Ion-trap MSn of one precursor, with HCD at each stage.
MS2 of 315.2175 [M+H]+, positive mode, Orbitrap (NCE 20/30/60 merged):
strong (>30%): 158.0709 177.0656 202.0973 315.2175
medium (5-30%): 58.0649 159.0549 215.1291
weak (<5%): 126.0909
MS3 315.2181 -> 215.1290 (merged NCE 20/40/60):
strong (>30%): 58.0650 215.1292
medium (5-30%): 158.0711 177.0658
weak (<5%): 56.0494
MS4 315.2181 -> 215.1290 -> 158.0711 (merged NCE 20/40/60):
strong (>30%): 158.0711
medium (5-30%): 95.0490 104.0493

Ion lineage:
C18H27N4O+ -(C6H12O)-> C12H15N4+ -(C3H7N)-> C9H8N3+
1. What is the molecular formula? C18H26N4O
2. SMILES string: Cc1ccn2cc(C(=O)NCCN(C)C3CCCCC3)nc2c1
